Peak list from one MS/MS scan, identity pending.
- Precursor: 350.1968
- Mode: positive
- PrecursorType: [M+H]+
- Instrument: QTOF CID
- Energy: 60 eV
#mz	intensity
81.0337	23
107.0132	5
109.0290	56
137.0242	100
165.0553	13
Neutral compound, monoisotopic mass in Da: 349.1889. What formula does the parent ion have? C19H28NO5+. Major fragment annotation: 137.0242 C7H5O3+, 109.0290 C6H5O2+, 81.0337 C5H5O+. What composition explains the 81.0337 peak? C5H5O+. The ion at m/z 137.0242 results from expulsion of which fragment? C12H23NO2. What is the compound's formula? C19H27NO5. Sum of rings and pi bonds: 7. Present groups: ester; amide; benzene ring. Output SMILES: CCOc1ccc(C(=O)OCC(=O)N2CCCCCC2)cc1OCC.
